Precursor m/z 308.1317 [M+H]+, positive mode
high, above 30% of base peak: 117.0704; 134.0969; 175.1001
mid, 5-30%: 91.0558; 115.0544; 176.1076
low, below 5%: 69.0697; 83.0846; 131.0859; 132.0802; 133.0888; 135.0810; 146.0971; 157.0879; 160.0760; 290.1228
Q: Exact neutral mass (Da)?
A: 307.1242
Q: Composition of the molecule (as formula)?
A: C16H21NO3S
Q: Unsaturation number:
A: 7
Q: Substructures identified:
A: amide, sulfone, benzene ring
Q: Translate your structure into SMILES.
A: C1C(NC(=O)CS(=O)(=O)C2CCCC2)C1c1ccccc1
Q: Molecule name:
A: 2-(cyclopentanesulfonyl)-N-(2-phenylcyclopropyl)acetamide
Q: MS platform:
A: Bruker timsTOF Pro 2
Q: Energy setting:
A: 20 eV
Q: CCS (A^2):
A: 176.3
